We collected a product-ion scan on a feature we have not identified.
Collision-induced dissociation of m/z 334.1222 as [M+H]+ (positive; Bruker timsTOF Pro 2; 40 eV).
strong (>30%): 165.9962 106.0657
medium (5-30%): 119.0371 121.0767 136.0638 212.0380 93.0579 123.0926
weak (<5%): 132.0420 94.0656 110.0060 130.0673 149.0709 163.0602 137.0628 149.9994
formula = C16H19N3O3S
name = 2-ethanesulfonamido-N-[2-(pyridin-2-yl)ethyl]benzamide
smiles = S(=O)(=O)(CC)Nc1ccccc1C(=O)NCCc1ccccn1
